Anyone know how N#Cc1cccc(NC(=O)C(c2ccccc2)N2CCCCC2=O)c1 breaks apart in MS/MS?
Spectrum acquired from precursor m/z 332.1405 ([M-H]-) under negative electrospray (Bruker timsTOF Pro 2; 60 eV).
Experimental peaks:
     Ion m/z         Int.          Ion
      77.041        0.039        C6H5-
      81.035        1.000       C5H5O-
      83.051        0.486       C5H7O-
     117.047        0.237      C7H5N2-
